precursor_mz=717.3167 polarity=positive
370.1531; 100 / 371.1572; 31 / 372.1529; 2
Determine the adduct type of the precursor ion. [2M+Na]+
Exact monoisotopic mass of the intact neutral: 347.1634
Top-ranked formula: C21H21N3O2
Which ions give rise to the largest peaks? 370.1531 C21H21N3NaO2+
Instrument: Bruker timsTOF Pro 2
Which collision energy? 20 eV
CCS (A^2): 268.3
